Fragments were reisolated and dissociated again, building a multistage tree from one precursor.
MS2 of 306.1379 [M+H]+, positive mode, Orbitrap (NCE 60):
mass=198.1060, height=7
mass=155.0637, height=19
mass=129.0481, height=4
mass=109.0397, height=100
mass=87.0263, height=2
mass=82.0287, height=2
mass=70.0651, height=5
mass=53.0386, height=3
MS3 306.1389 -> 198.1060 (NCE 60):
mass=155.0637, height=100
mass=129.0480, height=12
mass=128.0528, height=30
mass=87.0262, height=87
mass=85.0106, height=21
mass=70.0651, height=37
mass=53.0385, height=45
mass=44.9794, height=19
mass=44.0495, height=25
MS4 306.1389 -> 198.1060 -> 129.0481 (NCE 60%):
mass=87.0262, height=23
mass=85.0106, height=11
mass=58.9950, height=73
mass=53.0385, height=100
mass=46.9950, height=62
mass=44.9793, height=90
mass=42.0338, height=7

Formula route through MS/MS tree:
C14H20N5OS+ -(C5H4N2O)-> C9H16N3S+ -(C4H7N)-> C5H9N2S+
FORMULA	C14H19N5OS
SMILES	Cc1nc(N2CCN(C(=O)c3cn[nH]c3C)CC2)sc1C
